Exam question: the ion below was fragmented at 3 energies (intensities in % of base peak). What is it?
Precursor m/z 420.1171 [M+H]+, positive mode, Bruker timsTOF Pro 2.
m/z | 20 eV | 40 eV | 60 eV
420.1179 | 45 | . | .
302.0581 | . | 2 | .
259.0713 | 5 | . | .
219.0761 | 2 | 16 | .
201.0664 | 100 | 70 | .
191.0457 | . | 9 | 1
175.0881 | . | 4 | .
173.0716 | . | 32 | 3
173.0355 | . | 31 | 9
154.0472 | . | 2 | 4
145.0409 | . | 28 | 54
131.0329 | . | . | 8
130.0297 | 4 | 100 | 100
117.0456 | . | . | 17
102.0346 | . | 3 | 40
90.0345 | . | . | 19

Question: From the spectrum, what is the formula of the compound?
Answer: C20H16F3N3O4
Question: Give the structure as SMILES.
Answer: CCn1nc(C(=O)OCC(=O)Nc2ccccc2C(F)(F)F)c2ccccc2c1=O
